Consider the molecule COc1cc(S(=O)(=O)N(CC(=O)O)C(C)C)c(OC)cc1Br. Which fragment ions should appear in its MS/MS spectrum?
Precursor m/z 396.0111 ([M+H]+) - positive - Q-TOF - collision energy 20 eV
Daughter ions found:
72.082 10
108.058 6
136.053 6
184.961 5
186.975 8
201.963 3
214.971 52
215.978 38
230.965 17
278.933 100
296.942 3
307.959 40
325.970 23
350.007 10
353.966 42
